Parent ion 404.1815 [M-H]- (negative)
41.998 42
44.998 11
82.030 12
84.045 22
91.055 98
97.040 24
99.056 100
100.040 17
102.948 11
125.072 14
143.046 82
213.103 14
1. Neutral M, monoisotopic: 405.1900
2. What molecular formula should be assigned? C20H27N3O6
3. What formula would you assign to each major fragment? 143.046 C5H7N2O3-; 99.056 C4H7N2O-; 97.040 C4H5N2O-; 91.055 C7H7-; 41.998 CNO-
4. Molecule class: Organic acids and derivatives > Carboxylic acids and derivatives > Amino acids, peptides, and analogues
5. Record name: imidapril
6. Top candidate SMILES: CCOC(=O)C(CCc1ccccc1)NC(C)C(=O)N1C(=O)N(C)CC1C(=O)O
7. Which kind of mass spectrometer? Orbitrap ID-X
8. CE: NCE 60
